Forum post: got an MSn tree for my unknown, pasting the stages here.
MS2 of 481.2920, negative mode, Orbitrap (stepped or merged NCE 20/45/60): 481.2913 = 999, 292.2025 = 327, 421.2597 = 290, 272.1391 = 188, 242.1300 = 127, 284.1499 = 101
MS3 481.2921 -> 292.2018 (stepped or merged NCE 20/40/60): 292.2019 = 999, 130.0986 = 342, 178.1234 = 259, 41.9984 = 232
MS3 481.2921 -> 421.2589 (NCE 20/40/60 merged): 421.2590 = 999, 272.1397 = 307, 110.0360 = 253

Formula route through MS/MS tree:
C26H37N6O3- -(C10H11N3O)-> C16H26N3O2-
C26H37N6O3- -(CH4N2O)-> C25H33N4O2-
{"adduct": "[M-H]-", "formula": "C26H38N6O3", "smiles": "NC(=O)C(Cc1ccccc1)NC(=O)C(CCCN=C(N)N)NC(=O)C12CC3CC(CC(C3)C1)C2"}
